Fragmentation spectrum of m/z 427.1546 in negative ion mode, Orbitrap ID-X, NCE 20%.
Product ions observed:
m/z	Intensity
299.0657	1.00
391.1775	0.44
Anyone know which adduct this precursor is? [M+Cl]-
What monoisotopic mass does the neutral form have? 392.1848
What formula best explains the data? C22H24N4O3
Structure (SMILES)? c1(OC)ccccc1CNC(=O)C1CCCN(C(=O)c2ccc3[nH]ncc3c2)C1
